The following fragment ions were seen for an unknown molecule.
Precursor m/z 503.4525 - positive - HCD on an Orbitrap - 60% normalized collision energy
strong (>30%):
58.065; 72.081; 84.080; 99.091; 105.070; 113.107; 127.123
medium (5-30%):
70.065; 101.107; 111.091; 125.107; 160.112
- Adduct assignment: [M+H]+
- What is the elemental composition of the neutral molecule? C28H54N8
- Predicted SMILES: c1cc(CN2CCCNCCNCCCNCC2)ccc1CN1CCCNCCNCCCNCC1
- What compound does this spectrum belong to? Plerixafor
